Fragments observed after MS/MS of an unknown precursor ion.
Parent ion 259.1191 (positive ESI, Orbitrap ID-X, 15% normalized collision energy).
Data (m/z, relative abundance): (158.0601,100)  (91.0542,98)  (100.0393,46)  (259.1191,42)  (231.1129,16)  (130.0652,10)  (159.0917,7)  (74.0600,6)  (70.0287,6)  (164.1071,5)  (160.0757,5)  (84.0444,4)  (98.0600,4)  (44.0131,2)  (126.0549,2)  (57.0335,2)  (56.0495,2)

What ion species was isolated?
[M+H]+
What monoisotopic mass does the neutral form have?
258.1117
Label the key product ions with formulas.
100.0393 C4H6NO2+, 91.0542 C7H7+, 74.0600 C3H8NO+
Determine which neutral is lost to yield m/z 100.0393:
C9H9N3
Q: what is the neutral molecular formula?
C13H14N4O2
Degrees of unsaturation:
9
Report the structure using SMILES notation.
O=C(c1cn(Cc2ccccc2)nn1)N1CC(O)C1
